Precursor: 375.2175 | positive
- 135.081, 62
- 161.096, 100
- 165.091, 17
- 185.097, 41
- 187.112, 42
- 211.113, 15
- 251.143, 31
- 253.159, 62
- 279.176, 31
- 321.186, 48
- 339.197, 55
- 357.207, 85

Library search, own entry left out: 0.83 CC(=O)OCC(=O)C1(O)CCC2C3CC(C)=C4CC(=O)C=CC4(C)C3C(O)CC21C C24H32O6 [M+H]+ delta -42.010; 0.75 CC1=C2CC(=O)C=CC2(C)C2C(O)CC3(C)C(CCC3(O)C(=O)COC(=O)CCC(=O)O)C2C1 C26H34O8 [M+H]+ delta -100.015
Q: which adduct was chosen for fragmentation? [M+H]+
Neutral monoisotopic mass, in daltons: 374.2093
Formula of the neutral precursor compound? C22H30O5
Product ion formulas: 357.207 C22H29O4+, 161.096 C11H13O+, 135.081 C9H11O+
Instrument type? Orbitrap ID-X
CE: 15% (normalized)
